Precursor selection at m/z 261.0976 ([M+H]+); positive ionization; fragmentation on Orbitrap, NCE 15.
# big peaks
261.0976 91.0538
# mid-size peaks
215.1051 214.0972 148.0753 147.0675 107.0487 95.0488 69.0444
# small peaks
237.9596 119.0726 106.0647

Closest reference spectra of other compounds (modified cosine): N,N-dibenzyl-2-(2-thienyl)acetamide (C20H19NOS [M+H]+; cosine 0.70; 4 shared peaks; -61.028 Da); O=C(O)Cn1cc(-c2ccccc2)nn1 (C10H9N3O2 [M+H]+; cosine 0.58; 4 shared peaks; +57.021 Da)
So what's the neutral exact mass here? 260.0909
Formulas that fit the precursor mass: C8H16F3N2O2P (+0.7 ppm), C12H12N4O3 (-2.4 ppm), C7H12F4N4O2 (+2.6 ppm); 12 CHNOPSFCl formulas within 5 ppm
Predicted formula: C12H12N4O3
Assign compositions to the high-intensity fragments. 215.1051 C12H13N3O+; 214.0972 C12H12N3O+; 148.0753 C9H10NO+; 119.0726 C8H9N+; 106.0647 C7H8N+; 91.0538 C7H7+; 69.0444 C3H5N2+
Hallmark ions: 91.0538 = benzyl/tropylium
Into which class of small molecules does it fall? Organic 1,3-dipolar compounds > Allyl-type 1,3-dipolar organic compounds > Organic nitro compounds
Predicted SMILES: O=C(Cn1ccnc1[N+](=O)[O-])NCc1ccccc1
Library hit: Benznidazole
